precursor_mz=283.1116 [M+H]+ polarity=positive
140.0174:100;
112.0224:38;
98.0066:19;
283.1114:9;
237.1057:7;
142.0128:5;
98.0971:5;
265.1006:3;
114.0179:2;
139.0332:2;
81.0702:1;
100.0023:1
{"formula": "C13H18N2O3S", "precursor_ion": "C13H19N2O3S+", "fragments": "237.1057 C12H17N2OS+, 140.0174 C6H6NOS+, 112.0224 C5H6NS+, 98.0971 C6H12N+, 98.0066 C4H4NS+", "neutral_losses": "CH2O2 (formic acid (or H2O + CO)) to 237.1057", "smiles": "O=C(CCc1nccs1)NC1(C(=O)O)CCCCC1", "name": "1-[3-(1,3-thiazol-2-yl)propanamido]cyclohexane-1-carboxylic acid", "instrument": "Bruker timsTOF Pro 2", "collision_energy": "20/40/60 eV combined", "ccs": "163.7"}
